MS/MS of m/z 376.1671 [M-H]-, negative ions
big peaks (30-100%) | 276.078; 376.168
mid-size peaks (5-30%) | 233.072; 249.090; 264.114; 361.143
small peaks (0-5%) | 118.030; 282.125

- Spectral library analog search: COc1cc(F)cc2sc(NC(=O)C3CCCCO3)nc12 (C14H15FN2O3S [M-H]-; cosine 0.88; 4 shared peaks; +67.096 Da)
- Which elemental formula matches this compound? C22H23N3O3
- Looking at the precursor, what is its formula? C22H22N3O3-
- Fragment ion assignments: 361.143 C21H19N3O3-; 276.078 C16H10N3O2-; 264.114 C16H14N3O-; 233.072 C15H9N2O-
- Molecular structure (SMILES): COc1ccccc1-c1cc(NC(=O)C2CCOCC2)n(-c2ccccc2)n1
- MS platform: Bruker timsTOF Pro 2
- Energy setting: 40 eV
- Collision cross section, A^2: 199.7
